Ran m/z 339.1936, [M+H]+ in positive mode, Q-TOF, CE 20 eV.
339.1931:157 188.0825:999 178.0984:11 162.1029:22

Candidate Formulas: C15H31O6P (+1.5 ppm), C20H25F3O (+1.7 ppm), C18H22N6O (+2.4 ppm), C12H24F2N6O3 (-4.4 ppm), C13H28FN4O3P (-5.9 ppm); 35 CHNOPSFCl formulas within 10 ppm
Formula: C18H22N6O
Fragments: 188.0825 C10H10N3O+
Groups: amide; piperidine; pyrazole; pyrimidine
Name: 3-(1H-pyrazol-5-yl)-1-{2,5,7-trimethylpyrazolo[1,5-a]pyrimidine-3-carbonyl}piperidine
Smiles: Cc1cc(C)n2nc(C)c(C(=O)N3CCCC(c4ccn[nH]4)C3)c2n1
